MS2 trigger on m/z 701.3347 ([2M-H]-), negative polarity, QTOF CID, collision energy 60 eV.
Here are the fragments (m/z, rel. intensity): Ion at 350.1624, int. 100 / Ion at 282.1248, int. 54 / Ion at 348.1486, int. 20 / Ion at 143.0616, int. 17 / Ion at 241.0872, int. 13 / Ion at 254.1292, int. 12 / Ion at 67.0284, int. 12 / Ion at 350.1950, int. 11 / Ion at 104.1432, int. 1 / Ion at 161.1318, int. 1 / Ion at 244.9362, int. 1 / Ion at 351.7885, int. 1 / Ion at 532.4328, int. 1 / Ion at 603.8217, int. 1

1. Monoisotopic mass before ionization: 351.1695
2. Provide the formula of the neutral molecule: C19H21N5O2
3. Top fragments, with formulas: 350.1624 C19H20N5O2-, 282.1248 C16H16N3O2-, 143.0616 C9H7N2-
4. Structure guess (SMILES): O=C(NC1CC(Cn2cccn2)CC1O)c1cccc(-c2ccn[nH]2)c1
